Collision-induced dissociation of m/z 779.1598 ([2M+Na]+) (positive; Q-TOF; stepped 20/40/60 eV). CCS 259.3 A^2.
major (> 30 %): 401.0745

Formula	C18H16F2N2O3S
